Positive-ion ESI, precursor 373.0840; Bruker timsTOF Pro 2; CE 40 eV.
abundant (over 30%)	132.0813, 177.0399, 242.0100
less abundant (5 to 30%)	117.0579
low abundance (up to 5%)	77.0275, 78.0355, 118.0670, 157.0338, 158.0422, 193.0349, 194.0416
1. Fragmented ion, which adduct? [M+H]+
2. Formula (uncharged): C16H15F3N2O3S
3. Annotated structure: C(F)(F)(F)COc1ccc(S(=O)(=O)N2CCc3c(C)cccc32)cn1
